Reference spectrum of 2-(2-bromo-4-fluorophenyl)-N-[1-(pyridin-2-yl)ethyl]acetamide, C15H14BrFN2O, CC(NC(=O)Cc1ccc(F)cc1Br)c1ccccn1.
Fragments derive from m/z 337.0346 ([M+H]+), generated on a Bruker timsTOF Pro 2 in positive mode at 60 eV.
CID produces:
**+++ [> 30 %]** 106.066 / 186.956 [C7H5BrF+]
**++ [5–30 %]** 78.034 [C5H4N+] / 107.029 [C7H4F+] / 108.037 [C7H5F+]
**+ [≤ 5 %]** 77.039 [C6H5+] / 79.054
CCS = 164.5
